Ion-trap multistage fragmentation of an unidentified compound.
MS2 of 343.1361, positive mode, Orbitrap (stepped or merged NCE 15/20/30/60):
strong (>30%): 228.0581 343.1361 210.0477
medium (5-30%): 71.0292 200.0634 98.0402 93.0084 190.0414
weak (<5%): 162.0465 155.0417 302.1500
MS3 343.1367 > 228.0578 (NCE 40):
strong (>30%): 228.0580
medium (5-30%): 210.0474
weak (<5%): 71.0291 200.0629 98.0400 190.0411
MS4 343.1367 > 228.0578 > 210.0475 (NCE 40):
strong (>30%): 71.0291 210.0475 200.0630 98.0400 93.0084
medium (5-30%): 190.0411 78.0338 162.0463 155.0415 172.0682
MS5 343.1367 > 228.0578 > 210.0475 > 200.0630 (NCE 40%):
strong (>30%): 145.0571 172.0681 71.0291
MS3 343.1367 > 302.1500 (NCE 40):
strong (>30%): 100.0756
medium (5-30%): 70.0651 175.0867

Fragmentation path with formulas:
C18H17F2N4O+ -(C6H10FN)-> C12H7FN3O+ -(H2O)-> C12H5FN3+
1. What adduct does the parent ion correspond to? [M+H]+
2. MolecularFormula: C18H16F2N4O
3. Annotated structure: Cc1cc(C(F)F)n2ncc(C(=O)N3CCc4ccccc4C3)c2n1
